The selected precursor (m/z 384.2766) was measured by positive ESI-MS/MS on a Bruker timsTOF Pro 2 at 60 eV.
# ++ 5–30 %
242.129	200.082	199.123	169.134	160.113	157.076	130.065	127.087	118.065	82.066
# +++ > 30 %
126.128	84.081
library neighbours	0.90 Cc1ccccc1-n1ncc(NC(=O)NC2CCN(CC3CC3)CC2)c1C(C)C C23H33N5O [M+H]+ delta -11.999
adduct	[M+H]+
neutral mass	383.2685
formula	C22H33N5O
precursor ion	C22H34N5O+
diagnostic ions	84.081 = tetrahydropyridinium (piperidine type)
smiles	Cc1ccccc1-n1ncc(NC(=O)NC2CCN(C(C)C)CC2)c1C(C)C
